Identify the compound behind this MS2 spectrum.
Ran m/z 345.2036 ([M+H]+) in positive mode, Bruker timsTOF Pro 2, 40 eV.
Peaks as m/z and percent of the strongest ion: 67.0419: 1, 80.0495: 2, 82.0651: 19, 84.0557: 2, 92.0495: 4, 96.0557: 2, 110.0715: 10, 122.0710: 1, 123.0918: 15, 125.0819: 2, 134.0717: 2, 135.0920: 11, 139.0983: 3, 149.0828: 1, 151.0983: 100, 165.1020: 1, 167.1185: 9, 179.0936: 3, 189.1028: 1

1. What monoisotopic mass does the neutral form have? 344.1961
2. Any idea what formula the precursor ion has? C17H25N6O2+
3. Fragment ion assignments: 167.1185 C9H15N2O+, 151.0983 C7H11N4+, 139.0983 C6H11N4+, 135.0920 C8H11N2+, 123.0918 C7H11N2+, 110.0715 C5H8N3+, 92.0495 C6H6N+, 82.0651 C5H8N+
4. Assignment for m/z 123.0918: C7H11N2+
5. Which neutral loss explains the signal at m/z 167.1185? C8H10N4O
6. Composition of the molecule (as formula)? C17H24N6O2
7. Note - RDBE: 9
8. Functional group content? amide; methoxy; tertiary amine; pyridine
9. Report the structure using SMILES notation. COCCN(Cc1ccccn1)C(=O)C1Cn2c(C)nnc2CN1C
